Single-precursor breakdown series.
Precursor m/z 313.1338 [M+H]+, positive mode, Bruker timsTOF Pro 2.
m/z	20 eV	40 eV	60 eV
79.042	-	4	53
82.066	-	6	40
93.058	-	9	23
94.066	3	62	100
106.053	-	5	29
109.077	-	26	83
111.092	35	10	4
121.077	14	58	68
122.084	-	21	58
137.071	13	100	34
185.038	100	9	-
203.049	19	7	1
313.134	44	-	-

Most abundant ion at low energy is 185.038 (C7H9N2O2S+); at high energy it is 94.066 (C6H8N+).
Molecular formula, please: C13H20N4O3S. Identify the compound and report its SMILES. CN(C)c1ccc(S(=O)(=O)N2CCC(CC(N)=O)C2)cn1.
